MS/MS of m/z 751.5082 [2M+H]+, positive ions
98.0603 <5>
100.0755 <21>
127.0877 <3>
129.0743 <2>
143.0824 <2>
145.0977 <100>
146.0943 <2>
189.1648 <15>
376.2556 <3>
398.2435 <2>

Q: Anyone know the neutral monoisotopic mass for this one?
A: 375.2522
Q: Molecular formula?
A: C21H33N3O3
Q: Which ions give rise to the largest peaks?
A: 189.1648 C14H21+, 145.0977 C6H13N2O2+, 100.0755 C5H10NO+, 98.0603 C5H8NO+
Q: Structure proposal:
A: C1CN(C(=O)NCCc2c(C)cc(C(C)(C)C)cc2C)CCC1(O)C(N)=O
Q: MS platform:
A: Bruker timsTOF Pro 2
Q: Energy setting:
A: 60 eV
Q: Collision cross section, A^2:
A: 278.4
